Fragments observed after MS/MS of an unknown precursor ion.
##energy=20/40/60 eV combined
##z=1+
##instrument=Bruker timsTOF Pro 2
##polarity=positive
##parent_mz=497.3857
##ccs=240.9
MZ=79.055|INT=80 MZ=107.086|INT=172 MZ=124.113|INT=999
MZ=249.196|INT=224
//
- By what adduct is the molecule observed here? [2M+H]+
- Which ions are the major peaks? 249.196 C15H25N2O+; 124.113 C8H14N+; 107.086 C8H11+
- The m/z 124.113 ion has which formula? C8H14N+
- Molecular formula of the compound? C15H24N2O
- functional_groups: urea
- Identify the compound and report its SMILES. CCC1(NC(=O)NC2C3C4CCC(C4)C23)CCC1
